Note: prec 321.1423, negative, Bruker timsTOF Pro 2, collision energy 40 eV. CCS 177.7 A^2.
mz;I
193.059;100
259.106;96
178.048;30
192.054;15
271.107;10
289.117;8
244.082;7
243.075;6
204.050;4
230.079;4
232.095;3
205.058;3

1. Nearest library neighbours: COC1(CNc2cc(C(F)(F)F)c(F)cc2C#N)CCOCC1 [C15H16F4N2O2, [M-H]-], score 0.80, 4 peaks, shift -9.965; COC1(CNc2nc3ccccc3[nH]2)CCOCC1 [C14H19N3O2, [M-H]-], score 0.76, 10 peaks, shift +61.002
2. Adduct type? [M-H]-
3. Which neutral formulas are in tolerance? C17H20F2N2O2 (+0.9 ppm), C7H21F3N8OS (-4.8 ppm), C16H25ClF2O2 (-4.8 ppm), C16H28Cl2O2 (+9.1 ppm); 38 CHNOPSFCl formulas within 10 ppm
4. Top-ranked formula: C17H20F2N2O2
5. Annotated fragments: 289.117 C16H15F2N2O-, 271.107 C16H13F2N2-, 259.106 C15H13F2N2-, 244.082 C14H10F2N2-, 243.075 C14H9F2N2-, 204.050 C11H6F2N2-, 193.059 C10H7F2N2-, 178.048 C10H6F2N-
6. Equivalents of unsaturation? 8
7. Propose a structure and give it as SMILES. C1COCCC1(CNc1cc(C)nc2c(F)c(F)ccc12)OC
